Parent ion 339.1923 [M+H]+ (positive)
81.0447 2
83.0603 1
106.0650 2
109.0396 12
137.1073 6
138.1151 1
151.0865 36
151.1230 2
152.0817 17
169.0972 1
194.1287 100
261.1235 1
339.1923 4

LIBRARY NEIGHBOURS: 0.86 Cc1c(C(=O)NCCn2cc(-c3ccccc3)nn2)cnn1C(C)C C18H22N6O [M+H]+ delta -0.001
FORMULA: C18H22N6O
PRECURSOR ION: C18H23N6O+
FRAGMENTS: 194.1287 C10H16N3O+; 152.0817 C7H10N3O+; 151.0865 C8H11N2O+; 109.0396 C5H5N2O+
SMILES: N(CCn1cc(-c2ccccc2)nn1)C(=O)c1cc(C(C)C)nn1C
INSTRUMENT: Orbitrap ID-X
COLLISION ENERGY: merged NCE 15/20/60
